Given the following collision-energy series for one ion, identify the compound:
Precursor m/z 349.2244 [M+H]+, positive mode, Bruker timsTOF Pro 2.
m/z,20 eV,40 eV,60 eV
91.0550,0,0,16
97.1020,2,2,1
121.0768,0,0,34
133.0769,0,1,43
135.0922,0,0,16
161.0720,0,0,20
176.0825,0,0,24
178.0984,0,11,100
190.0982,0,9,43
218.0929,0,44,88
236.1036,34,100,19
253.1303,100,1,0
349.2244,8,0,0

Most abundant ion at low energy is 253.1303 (C11H17N4O3+); at high energy it is 178.0984 (C9H12N3O+).
Annotated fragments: 253.1303 C11H17N4O3+; 236.1036 C11H14N3O3+; 218.0929 C11H12N3O2+; 190.0982 C10H12N3O+; 178.0984 C9H12N3O+; 176.0825 C9H10N3O+; 161.0720 C9H9N2O+; 135.0922 C8H11N2+
Formula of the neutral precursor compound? C18H28N4O3
Any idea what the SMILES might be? CC1CCCC(OCC(=O)N2CCCC(c3cc(C(N)=O)[nH]n3)C2)C1
Name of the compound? 3-(1-{2-[(3-methylcyclohexyl)oxy]acetyl}piperidin-3-yl)-1H-pyrazole-5-carboxamide
